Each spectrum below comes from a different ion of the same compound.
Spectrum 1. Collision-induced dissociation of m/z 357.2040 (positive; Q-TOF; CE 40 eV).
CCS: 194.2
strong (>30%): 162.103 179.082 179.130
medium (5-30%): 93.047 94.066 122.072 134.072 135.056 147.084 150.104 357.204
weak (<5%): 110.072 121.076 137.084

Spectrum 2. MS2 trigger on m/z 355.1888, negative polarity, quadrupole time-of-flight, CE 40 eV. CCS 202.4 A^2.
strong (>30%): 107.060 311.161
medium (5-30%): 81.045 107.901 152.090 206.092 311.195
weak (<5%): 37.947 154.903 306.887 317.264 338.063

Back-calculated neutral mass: 356.1967 from 357.2040 as [M+H]+, 356.1961 from 355.1888 as [M-H]-.
Anyone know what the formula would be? C18H24N6O2
Assign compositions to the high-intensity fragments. from the [M+H]+ precursor, 179.130 C9H15N4+; 179.082 C9H11N2O2+; 162.103 C9H12N3+; 150.104 C8H12N3+; 135.056 C7H7N2O+
Write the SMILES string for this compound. C1c2c(C(=O)NCc3nnc(C4CC4)n3C3CC3)n[nH]c2C(C)OC1C
